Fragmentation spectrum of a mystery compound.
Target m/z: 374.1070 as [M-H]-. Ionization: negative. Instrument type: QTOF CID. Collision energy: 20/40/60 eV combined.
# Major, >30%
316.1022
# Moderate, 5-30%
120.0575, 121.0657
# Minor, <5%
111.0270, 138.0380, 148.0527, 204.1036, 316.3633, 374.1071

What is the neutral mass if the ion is [M-H]-? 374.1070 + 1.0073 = 375.1143 Da.
Formula: C19H21NO5S, +0.6 ppm, RDBE 10 (one of 107 candidates at 10 ppm).
Fragment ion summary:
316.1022 C17H18NO3S-, loss of C2H2O2
121.0657 C8H9O-, loss of C11H11NO4S
120.0575 C8H8O-, loss of C11H12NO4S
Candidate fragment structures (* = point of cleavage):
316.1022 *Oc1c(C)cc(C(=O)N2CCOC(c3ccsc3)C2)cc1C
121.0657 *Oc1c(C)cc(*)cc1C
120.0575 *Oc1c(C)cc(*)cc1C
Taken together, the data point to 2-{2,6-dimethyl-4-[2-(thiophen-3-yl)morpholine-4-carbonyl]phenoxy}acetic acid (C19H21NO5S; Cc1cc(C(=O)N2CCOC(c3ccsc3)C2)cc(C)c1OCC(=O)O).
